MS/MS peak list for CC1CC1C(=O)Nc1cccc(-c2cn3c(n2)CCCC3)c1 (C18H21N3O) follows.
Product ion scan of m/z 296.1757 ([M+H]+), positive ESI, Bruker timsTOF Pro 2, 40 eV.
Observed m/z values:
(83.049 m/z, 9)(C5H7O+)  (186.113 m/z, 7)  (197.108 m/z, 16)(C13H13N2+)  (213.127 m/z, 38)  (214.134 m/z, 100)(C13H16N3+)  (240.113 m/z, 18)(C14H14N3O+)  (254.129 m/z, 7)(C15H16N3O+)  (296.176 m/z, 72)(C18H22N3O+)
CCS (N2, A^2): 181.2
